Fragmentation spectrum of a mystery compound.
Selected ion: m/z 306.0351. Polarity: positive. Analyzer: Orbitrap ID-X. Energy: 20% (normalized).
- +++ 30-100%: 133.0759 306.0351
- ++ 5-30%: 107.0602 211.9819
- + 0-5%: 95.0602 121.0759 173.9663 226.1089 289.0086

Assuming [M+H]+, subtracting the adduct gives 306.0351 - 1.0073 = 305.0278 Da for the neutral.
The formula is C12H12BrN5 (+0.7 ppm, RDBE 9).
Assigned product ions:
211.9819 C7H7BrN3+, loss of C5H6N2
133.0759 C8H9N2+, loss of C4H4BrN3
107.0602 C6H7N2+, loss of C6H6BrN3
95.0602 C5H7N2+, loss of C7H6BrN3
Fragment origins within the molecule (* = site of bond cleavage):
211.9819 *CC(C*)Nc1ncc(Br)cn1
133.0759 *C1CN(c2ccccn2)C1
95.0602 *N(*)c1ccccn1
Spectrum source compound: Brc1cnc(NC2CN(c3ccccn3)C2)nc1, C12H12BrN5.
